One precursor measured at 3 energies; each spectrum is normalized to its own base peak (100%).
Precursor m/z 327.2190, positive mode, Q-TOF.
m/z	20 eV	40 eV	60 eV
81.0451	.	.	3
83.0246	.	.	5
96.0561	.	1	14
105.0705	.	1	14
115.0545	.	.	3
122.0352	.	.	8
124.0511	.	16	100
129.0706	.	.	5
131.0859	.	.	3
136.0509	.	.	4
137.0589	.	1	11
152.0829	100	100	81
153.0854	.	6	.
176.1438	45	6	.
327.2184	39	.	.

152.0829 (C7H10N3O+) dominates at low energy and 124.0511 (C5H6N3O+) at high energy.
Question: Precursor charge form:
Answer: [M+H]+
Question: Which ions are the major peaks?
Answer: 176.1438 C12H18N+; 152.0829 C7H10N3O+; 137.0589 C6H7N3O+; 124.0511 C5H6N3O+; 105.0705 C8H9+; 96.0561 C4H6N3+
Question: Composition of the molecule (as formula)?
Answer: C19H26N4O
Question: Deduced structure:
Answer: CCc1cc(NC(=O)N2CCC(c3ccccc3C)CC2)n(C)n1
